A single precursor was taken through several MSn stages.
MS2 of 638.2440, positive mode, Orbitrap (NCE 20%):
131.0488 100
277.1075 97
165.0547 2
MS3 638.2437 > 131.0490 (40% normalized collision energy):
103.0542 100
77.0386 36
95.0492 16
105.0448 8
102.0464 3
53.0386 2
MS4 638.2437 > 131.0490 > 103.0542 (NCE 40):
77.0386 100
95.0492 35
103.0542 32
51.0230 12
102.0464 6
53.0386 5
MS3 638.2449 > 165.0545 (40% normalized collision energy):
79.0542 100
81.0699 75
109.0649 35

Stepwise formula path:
C30H40NO14+ -(C21H33NO13)-> C9H7O+ -(CO)-> C8H7+
C30H40NO14+ -(C21H31NO11)-> C9H9O3+
adduct	[M+NH4]+
formula	C30H36O14
class	Prenol lipids / Terpene glycosides
smiles	C(=Cc1ccccc1)C(=O)OC1C(O)C(C)OC(OC23C=COC(OC4OC(CO)C(O)C(O)C4O)C2C(C)=CC3=O)C1O
